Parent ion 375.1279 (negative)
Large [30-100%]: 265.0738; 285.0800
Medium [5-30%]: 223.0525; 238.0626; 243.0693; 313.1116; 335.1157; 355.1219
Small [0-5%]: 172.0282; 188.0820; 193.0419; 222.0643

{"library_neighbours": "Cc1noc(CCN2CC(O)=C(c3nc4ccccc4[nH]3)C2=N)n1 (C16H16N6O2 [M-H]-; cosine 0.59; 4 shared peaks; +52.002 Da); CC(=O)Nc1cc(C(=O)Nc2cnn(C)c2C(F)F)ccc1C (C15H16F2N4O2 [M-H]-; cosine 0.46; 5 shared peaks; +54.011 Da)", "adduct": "[M-H]-", "formula": "C18H18F2N4O3", "name": "N-(5-acetamido-2,4-difluorophenyl)-2-(2-methylpropanamido)pyridine-4-carboxamide", "smiles": "CC(=O)Nc1cc(NC(=O)c2ccnc(NC(=O)C(C)C)c2)c(F)cc1F", "instrument": "Bruker timsTOF Pro 2", "collision_energy": "40 eV", "ccs": "193.8"}
